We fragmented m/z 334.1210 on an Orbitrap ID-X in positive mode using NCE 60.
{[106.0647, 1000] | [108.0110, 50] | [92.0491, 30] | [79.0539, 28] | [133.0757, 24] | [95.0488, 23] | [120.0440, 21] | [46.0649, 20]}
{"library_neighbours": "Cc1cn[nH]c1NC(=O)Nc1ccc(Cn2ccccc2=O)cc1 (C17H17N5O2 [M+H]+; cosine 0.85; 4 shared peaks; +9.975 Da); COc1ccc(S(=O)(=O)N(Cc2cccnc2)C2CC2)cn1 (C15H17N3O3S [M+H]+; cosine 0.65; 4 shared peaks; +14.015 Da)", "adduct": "[M+H]+", "neutral_mass": "333.1147", "formula": "C16H19N3O3S", "precursor_ion": "C16H20N3O3S+", "groups": "amide, aniline nitrogen, sulfonamide, benzene ring", "smiles": "CN(C)S(=O)(=O)N(CC(=O)Nc1ccccc1)c1ccccc1", "name": "2-{[(dimethylamino)sulfonyl]anilino}-N-phenylacetamide"}
